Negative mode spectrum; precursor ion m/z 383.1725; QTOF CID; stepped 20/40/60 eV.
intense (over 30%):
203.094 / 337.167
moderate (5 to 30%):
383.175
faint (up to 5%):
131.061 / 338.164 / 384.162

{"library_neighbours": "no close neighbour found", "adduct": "[M+HCOO]-", "neutral_mass": "338.1743", "candidate_formulas": "C19H22N4O2 (+0.1 ppm), C14H25F3N4S (-2.7 ppm), C13H24F2N4O4 (-6.7 ppm), C12H27N4O5P (+7.1 ppm); 36 CHNOPSFCl formulas within 10 ppm", "formula": "C19H22N4O2", "fragments": "337.167 C19H21N4O2-, 203.094 C10H11N4O-", "neutral_losses": "CH2O2 (formic acid from the adduct) to 337.167", "smiles": "Cc1cccc2nc(CNC(=O)NC(CO)Cc3ccccc3)cn12"}
